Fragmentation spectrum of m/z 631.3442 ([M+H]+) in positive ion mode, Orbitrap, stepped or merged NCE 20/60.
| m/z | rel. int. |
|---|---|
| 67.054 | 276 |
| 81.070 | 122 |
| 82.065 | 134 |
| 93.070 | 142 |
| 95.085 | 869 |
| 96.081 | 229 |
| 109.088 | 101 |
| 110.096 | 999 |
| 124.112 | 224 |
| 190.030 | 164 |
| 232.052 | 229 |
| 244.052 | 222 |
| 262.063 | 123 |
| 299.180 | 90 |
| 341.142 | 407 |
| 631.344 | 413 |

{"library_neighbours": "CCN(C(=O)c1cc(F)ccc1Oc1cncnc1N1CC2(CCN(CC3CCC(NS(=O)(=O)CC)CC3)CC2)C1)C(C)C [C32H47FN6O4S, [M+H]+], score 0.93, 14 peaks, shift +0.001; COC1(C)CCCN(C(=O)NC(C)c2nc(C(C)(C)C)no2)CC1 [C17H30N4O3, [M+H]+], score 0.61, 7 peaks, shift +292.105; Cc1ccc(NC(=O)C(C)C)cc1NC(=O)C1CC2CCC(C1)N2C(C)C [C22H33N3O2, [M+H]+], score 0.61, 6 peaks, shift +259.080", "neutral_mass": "630.3364", "candidate_formulas": "C37H47ClF4N2 (+0.8 ppm), C32H47FN6O4S (+0.9 ppm), C25H48F2N6O10 (-4.9 ppm); 226 CHNOPSFCl formulas within 5 ppm", "formula": "C32H47FN6O4S", "smiles": "CC(C)N(C(=O)c1cc(F)ccc1Oc1cncnc1N1CC2(CCN(CC3CCC(NS(C)(=O)=O)CC3)CC2)C1)C(C)C"}
